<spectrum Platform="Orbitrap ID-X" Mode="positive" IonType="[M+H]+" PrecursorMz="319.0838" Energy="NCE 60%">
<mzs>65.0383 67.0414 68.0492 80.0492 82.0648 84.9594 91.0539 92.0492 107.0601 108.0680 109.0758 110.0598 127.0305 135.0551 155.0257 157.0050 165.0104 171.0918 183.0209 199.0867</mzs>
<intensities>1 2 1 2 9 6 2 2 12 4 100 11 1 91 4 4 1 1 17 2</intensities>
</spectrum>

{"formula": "C16H15ClN2O3", "smiles": "Cc1ccncc1NC(=O)Cc1cc(Cl)c2c(c1)OCCO2"}
